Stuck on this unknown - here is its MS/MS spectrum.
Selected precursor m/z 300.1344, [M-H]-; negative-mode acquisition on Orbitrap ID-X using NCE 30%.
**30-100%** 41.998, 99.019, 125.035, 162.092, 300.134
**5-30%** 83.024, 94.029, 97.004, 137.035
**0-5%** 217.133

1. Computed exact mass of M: 301.1426
2. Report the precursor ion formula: C16H18N3O3-
3. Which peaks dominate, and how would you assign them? 162.092 C10H12NO-; 125.035 C5H5N2O2-; 99.019 C3H3N2O2-; 83.024 C3H3N2O-; 41.998 CNO-
4. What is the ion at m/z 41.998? CNO-
5. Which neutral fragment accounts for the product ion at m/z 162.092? C6H6N2O2
6. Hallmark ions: 41.998 = cyanate
7. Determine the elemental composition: C16H19N3O3
8. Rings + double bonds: 9
9. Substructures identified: amide; imide; urea; benzene ring
10. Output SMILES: C1(=O)CNC(=O)N1C1CN(C(=O)c2ccc(CCC)cc2)C1
